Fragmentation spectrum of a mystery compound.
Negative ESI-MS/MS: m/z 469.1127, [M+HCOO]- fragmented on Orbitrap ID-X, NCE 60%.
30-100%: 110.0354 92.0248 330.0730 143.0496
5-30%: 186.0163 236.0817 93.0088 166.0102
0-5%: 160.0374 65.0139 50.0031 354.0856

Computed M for [M+HCOO]-: 469.1127 - 44.9982 = 424.1145
Of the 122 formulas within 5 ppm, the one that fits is C22H15F3N4O2 (-0.5 ppm, RDBE 16).
Fragment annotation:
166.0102 C8H2F2NO-, loss of C15H14FN3O3
160.0374 C7H5F3N-, loss of C16H11N3O4
143.0496 C10H7O-, loss of C13H9F3N4O3
110.0354 C4H4N3O-, loss of C19H12F3NO3
93.0088 C4HN2O-, loss of C19H15F3N2O3
92.0248 C4H2N3-, loss of C19H14F3NO4
65.0139 C3HN2-, loss of C20H15F3N2O4
Possible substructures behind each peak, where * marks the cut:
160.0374 *Nc1cccc(C(F)(F)F)c1
143.0496 *Oc1ccc2c(*)cccc2c1
110.0354 *Oc1ccnc(N)n1
93.0088 *Oc1ccnc(*)n1
Hence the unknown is Nc1nccc(Oc2ccc3c(C(=O)Nc4cccc(C(F)(F)F)c4)cccc3c2)n1, corresponding to C22H15F3N4O2.
